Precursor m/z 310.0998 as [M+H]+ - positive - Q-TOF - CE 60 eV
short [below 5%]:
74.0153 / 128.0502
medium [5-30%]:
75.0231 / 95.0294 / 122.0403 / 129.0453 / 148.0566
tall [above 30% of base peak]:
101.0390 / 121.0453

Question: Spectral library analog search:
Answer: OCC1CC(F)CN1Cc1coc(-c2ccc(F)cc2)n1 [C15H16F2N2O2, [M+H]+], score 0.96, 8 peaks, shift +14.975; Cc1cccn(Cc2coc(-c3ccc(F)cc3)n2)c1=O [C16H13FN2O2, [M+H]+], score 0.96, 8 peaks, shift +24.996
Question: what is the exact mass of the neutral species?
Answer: 309.0914
Question: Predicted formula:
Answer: C17H12FN3O2
Question: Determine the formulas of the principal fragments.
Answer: 148.0566 C9H7FN+; 129.0453 C8H5N2+; 95.0294 C6H4F+; 75.0231 C6H3+
Question: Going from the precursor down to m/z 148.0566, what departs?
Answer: C8H6N2O2
Question: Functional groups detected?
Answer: nitrile; benzene ring; pyridine; aryl fluoride
Question: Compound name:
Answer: 1-{[2-(3-fluorophenyl)-1,3-oxazol-4-yl]methyl}-4-methyl-2-oxo-1,2-dihydropyridine-3-carbonitrile
Question: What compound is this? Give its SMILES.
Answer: N#Cc1c(C)ccn(Cc2coc(-c3cccc(F)c3)n2)c1=O
